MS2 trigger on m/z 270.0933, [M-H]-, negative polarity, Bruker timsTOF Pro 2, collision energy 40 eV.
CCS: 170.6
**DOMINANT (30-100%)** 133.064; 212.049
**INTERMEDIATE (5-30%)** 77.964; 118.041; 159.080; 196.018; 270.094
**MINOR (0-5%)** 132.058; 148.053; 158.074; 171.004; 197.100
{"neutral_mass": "271.0991", "formula": "C11H17N3O3S", "rdbe": "5", "groups": "methoxy; aniline nitrogen; sulfonamide; pyridine", "name": "6-{methyl[(1s,3s)-3-methoxycyclobutyl]amino}pyridine-3-sulfonamide", "smiles": "O=S(N)(=O)c1ccc(N(C)C2CC(OC)C2)nc1"}
